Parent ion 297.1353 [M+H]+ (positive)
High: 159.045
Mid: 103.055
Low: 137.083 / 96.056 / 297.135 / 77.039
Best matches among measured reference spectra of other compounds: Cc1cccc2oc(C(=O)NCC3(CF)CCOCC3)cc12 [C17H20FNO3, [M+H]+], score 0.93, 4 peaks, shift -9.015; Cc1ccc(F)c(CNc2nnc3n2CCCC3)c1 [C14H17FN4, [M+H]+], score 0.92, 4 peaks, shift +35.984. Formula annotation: C16H16N4O2. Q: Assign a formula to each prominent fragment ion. 159.045 C10H7O2+, 137.083 C6H9N4+, 103.055 C8H7+. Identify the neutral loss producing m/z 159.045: C6H10N4. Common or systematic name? 3-methyl-7-(7-methyl-1-benzofuran-2-carbonyl)-5H,6H,7H,8H-[1,2,4]triazolo[4,3-a]pyrazine. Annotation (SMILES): Cc1cccc2cc(C(=O)N3CCn4c(C)nnc4C3)oc12. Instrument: Bruker timsTOF Pro 2. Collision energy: 40 eV. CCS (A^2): 174.4.
